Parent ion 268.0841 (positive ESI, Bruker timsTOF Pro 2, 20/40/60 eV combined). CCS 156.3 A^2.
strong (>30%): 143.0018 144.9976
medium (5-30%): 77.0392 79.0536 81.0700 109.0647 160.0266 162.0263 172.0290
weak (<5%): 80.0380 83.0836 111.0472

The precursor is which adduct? [M+H-H2O]+. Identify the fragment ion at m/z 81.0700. C6H9+. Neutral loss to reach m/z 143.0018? C7H11NO. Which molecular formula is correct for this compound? C12H16ClN3O3. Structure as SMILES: Cn1ncc(Cl)c1C(=O)NCC(CC1CC1)C(=O)O. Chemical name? 3-[(4-chloro-1-methyl-1H-pyrazol-5-yl)formamido]-2-(cyclopropylmethyl)propanoic acid.
